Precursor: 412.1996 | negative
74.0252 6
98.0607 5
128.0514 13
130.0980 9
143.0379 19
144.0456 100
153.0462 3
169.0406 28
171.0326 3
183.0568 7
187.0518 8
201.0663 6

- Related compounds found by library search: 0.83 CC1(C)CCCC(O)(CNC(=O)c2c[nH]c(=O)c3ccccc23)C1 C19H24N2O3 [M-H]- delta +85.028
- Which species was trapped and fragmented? [M-H]-
- What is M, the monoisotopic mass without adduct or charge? 413.2063
- Give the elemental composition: C21H27N5O4
- Formula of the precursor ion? C21H26N5O4-
- Peak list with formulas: 169.0406 C10H5N2O-; 144.0456 C9H6NO-; 128.0514 C9H6N-
- Rings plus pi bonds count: 11
- What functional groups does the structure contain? amide, tertiary amine, benzene ring, pyridine, piperidine
- Structure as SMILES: NC(=O)C1CCCN(CCCNC(=O)CNC(=O)c2cnc3ccccc3c2O)C1
- MS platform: Bruker timsTOF Pro 2
- CE: 60 eV
- CCS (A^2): 192.9
